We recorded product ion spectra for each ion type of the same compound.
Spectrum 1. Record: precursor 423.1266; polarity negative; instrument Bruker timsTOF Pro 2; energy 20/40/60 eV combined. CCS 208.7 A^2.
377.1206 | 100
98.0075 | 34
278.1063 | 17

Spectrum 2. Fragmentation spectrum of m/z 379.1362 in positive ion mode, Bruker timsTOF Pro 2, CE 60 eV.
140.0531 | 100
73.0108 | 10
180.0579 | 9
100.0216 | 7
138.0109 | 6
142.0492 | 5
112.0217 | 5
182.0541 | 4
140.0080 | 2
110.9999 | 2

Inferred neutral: 378.1284 from 423.1266 as [M+HCOO]-; 378.1289 from 379.1362 as [M+H]+
1. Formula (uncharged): C18H23ClN4OS
2. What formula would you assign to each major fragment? from the [M+H]+ precursor, 180.0579 C10H11ClN+; 140.0531 C7H10NS+; 138.0109 C7H5ClN+; 100.0216 C4H6NS+
3. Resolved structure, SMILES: Cc1csc(C(C)(C)NC(=O)NC2CCN(c3ccc(Cl)cc3)C2)n1
